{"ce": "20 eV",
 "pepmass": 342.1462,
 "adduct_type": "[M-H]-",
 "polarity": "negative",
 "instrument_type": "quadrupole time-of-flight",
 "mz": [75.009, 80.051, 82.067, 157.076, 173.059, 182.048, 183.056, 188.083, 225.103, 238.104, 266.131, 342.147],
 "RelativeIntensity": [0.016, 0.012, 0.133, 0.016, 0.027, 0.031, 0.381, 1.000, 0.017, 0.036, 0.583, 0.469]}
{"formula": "C18H21N3O4", "smiles": "COCC1(C(=O)O)CCCN1C(=O)c1cnn(C)c1-c1ccccc1"}
